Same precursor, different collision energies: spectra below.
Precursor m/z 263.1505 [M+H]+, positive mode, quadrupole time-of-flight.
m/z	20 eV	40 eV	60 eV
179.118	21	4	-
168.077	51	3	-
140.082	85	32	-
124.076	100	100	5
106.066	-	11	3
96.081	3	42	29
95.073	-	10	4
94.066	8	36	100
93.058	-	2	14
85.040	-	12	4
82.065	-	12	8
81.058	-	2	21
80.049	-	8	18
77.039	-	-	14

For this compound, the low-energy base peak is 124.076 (C7H10NO+) and the high-energy base peak is 94.066 (C6H8N+).
Elemental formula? C13H18N4O2. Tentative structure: Cc1nnc(CN2CCOCC2c2cccn2C)o1.
